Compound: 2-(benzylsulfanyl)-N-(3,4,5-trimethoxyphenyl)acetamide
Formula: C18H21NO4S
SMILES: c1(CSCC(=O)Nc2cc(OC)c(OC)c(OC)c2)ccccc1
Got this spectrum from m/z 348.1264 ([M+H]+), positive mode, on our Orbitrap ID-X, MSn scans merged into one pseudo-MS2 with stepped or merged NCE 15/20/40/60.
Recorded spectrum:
53.0385 5
65.0384 16
81.0334 4
91.0540 100 C7H7+
110.0599 6
124.0755 5 C7H10NO+
126.0548 5
137.0418 9 C8H9S+
138.0548 14 C7H8NO2+
153.0783 19 C8H11NO2+
154.0497 5
168.0655 8 C8H10NO3+
169.0733 4 C8H11NO3+
181.0733 4 C9H11NO3+
184.0967 43 C9H14NO3+
196.0967 7 C10H14NO3+
242.0481 5 C10H12NO4S+
257.0715 7 C11H15NO4S+
270.0794 4 C12H16NO4S+
348.1251 18 C18H22NO4S+
